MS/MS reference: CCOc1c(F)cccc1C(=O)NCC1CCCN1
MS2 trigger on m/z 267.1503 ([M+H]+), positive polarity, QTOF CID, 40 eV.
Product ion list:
83.0304 7
84.0820 7
91.0555 5
109.0457 4
111.0250 7
111.0611 3
139.0197 100
139.0563 21
149.0403 8
167.0509 7
